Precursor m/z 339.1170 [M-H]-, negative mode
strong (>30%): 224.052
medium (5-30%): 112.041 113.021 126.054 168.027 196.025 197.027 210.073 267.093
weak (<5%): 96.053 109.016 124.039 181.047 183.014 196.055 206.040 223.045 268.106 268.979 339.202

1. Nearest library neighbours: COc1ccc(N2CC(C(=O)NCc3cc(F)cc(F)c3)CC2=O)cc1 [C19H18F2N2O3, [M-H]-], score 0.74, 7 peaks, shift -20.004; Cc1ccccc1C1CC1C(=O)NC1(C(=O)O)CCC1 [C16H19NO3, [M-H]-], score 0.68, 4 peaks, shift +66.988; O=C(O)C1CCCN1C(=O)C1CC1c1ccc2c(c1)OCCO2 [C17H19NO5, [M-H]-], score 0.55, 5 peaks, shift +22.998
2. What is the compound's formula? C16H18F2N2O4
3. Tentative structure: CN1CC(C(=O)N(CCC(=O)O)Cc2ccc(F)c(F)c2)CC1=O
4. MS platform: Bruker timsTOF Pro 2
5. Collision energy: 40 eV
6. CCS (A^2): 188.6
